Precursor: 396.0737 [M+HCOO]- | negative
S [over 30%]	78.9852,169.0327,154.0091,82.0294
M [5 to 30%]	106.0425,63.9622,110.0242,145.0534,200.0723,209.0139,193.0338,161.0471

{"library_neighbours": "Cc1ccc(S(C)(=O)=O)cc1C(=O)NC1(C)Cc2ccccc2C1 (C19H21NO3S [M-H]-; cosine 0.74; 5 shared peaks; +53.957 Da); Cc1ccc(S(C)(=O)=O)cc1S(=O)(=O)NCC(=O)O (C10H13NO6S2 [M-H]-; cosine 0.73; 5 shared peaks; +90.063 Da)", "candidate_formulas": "C14H16F3NO4S (+0.8 ppm), C10H15F2N7OS2 (+2.1 ppm), C19H14ClN3O2 (-5.6 ppm), C16H17NO6S (-6.2 ppm), C10H18ClF3N3O3P (+8.1 ppm); 102 CHNOPSFCl formulas within 10 ppm", "formula": "C14H16F3NO4S", "fragments": "169.0327 C8H9O2S-; 82.0294 C4H4NO-; 78.9852 CH3O2S-", "smiles": "Cc1ccc(C(=O)N2CCC(O)(C(F)(F)F)C2)cc1S(C)(=O)=O", "name": "1-(3-methanesulfonyl-4-methylbenzoyl)-3-(trifluoromethyl)pyrrolidin-3-ol", "instrument": "Bruker timsTOF Pro 2", "collision_energy": "60 eV", "ccs": "180.2"}
